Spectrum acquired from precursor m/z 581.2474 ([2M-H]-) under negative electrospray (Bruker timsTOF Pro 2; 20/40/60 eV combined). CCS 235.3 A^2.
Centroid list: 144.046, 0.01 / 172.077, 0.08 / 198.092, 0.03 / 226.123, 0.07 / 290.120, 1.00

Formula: C16H18FNO3
Smiles: O=C(O)C1CCN(C(=O)C2(Cc3ccccc3F)CC2)C1
